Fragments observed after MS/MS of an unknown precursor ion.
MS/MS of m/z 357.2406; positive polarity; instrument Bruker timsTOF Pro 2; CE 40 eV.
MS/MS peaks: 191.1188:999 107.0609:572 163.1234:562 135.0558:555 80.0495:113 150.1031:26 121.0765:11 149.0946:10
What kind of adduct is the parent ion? [M+H]+
Determine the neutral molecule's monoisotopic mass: 356.2325
How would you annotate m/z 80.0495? C5H6N+
Anyone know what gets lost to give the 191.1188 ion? C8H14N4
Formula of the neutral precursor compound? C19H28N6O
Equivalents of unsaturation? 9
Deduced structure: CC(C)Cn1ncc(C(=O)NC2CCN(c3cnn(C)c3)C2)c1C1CC1
Identified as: 5-cyclopropyl-N-[1-(1-methyl-1H-pyrazol-4-yl)pyrrolidin-3-yl]-1-(2-methylpropyl)-1H-pyrazole-4-carboxamide
